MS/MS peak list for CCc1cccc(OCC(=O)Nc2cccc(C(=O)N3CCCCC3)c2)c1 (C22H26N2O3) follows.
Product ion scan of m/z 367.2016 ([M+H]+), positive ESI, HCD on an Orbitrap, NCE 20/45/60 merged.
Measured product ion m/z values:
strong (>30%): 367.201
medium (5-30%): 69.070 79.054 105.070 133.052 133.065 134.060 135.080 160.039 217.134 245.129 282.112
weak (<5%): 105.057 107.049 112.076 120.044 123.080 132.044 133.076 204.126
